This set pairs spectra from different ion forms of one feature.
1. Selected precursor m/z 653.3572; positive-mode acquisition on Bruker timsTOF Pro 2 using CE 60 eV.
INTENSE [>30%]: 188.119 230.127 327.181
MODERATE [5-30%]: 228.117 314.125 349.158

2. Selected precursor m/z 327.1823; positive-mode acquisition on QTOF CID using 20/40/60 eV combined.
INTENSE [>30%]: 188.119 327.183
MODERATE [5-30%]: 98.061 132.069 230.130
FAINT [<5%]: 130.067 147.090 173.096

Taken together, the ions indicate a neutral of 326.1750 from 653.3572 as [2M+H]+, 326.1750 from 327.1823 as [M+H]+.
Formula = C18H22N4O2
Fragments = from the [M+H]+ precursor, 230.130 C13H16N3O+; 188.119 C11H14N3+; 132.069 C8H8N2+; 98.061 C5H8NO+
Smiles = Cc1cc(C)n(-c2cccc(NC(=O)CC3CCCC(=O)N3)c2)n1
